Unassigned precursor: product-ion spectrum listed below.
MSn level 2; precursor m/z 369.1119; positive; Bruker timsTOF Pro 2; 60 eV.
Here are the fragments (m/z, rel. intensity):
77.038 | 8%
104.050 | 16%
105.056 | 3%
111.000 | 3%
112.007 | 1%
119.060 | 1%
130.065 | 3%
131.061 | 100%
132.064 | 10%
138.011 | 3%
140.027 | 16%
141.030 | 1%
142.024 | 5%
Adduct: [M+H]+. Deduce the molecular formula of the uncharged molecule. C19H17ClN4O2. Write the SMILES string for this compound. c1cc(N2CC(C(=O)NCc3nc4ccccc4[nH]3)CC2=O)ccc1Cl. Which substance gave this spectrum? N-[(1H-1,3-benzodiazol-2-yl)methyl]-1-(4-chlorophenyl)-5-oxopyrrolidine-3-carboxamide.
